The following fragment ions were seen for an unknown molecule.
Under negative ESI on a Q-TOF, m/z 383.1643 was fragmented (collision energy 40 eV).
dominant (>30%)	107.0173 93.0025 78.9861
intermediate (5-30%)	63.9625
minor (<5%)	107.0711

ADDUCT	[M+HCOO]-
FORMULA	C17H26N2O3S
RDBE	6
GROUPS	sulfone; urea; benzene ring; piperidine
SMILES	CCS(=O)(=O)CC(C)NC(=O)N1CCC(c2ccccc2)CC1
